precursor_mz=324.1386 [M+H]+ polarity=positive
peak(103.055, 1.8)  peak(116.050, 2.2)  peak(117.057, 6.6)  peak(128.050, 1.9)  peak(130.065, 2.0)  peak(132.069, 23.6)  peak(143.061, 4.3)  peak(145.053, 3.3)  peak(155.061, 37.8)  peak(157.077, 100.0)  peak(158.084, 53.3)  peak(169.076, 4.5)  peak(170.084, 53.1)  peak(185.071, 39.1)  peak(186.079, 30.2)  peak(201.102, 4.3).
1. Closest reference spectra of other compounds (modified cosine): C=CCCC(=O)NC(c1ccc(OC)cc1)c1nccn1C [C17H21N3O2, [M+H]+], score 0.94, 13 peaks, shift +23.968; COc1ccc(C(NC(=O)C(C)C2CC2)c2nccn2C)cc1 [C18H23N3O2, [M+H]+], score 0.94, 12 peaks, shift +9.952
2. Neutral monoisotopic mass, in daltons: 323.1304
3. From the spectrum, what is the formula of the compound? C15H21N3O3S
4. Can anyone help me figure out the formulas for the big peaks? 186.079 C11H10N2O+, 185.071 C11H9N2O+, 158.084 C10H10N2+, 157.077 C10H9N2+, 155.061 C10H7N2+
5. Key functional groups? methoxy, sulfonamide, benzene ring, imidazole
6. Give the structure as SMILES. CCCS(=O)(=O)NC(c1ccc(OC)cc1)c1nccn1C
7. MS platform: Bruker timsTOF Pro 2
8. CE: 60 eV
9. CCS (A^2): 174.2
